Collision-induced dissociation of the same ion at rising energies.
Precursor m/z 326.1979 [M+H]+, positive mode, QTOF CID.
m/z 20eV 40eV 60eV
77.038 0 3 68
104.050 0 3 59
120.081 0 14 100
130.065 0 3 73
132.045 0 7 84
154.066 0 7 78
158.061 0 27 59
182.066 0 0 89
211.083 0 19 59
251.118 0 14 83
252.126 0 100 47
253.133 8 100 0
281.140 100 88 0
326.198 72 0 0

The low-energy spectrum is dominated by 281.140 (C16H17N4O+), the high-energy spectrum by 120.081 (C8H10N+).
{"fragments": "281.140 C16H17N4O+; 252.126 C14H14N5+; 158.061 C10H8NO+; 132.045 C8H6NO+; 130.065 C9H8N+; 120.081 C8H10N+; 104.050 C7H6N+; 77.038 C6H5+", "formula": "C18H23N5O", "smiles": "CN(C)Cc1cccc(NC(=O)c2ccc(N3CCCC3)nn2)c1", "name": "N-{3-[(dimethylamino)methyl]phenyl}-6-(pyrrolidin-1-yl)pyridazine-3-carboxamide"}
